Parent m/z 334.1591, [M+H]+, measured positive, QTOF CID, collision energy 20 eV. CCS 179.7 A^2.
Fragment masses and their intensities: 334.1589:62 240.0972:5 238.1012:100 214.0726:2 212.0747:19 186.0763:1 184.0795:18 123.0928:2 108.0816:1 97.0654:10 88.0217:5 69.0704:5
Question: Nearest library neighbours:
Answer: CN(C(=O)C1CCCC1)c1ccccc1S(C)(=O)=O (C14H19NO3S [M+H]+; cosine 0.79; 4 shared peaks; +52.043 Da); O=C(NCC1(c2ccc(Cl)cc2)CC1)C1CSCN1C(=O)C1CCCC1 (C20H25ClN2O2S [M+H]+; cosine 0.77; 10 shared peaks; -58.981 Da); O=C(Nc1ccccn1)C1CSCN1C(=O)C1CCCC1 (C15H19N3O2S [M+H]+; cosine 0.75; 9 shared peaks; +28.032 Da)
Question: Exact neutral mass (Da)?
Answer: 333.1511
Question: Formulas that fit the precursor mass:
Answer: C17H23N3O2S (+2.2 ppm), C13H23N3O7 (-5.3 ppm), C22H23NS (-9.9 ppm); 47 CHNOPSFCl formulas within 10 ppm
Question: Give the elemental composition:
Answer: C17H23N3O2S
Question: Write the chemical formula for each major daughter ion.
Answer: 238.1012 C11H16N3OS+, 212.0747 C10H14NO2S+, 184.0795 C9H14NOS+
Question: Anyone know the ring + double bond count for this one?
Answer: 8
Question: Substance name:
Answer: 3-cyclopentanecarbonyl-N-[(6-methylpyridin-3-yl)methyl]-1,3-thiazolidine-4-carboxamide
Question: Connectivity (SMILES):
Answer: N1(C(=O)C2CCCC2)CSCC1C(=O)NCc1ccc(C)nc1
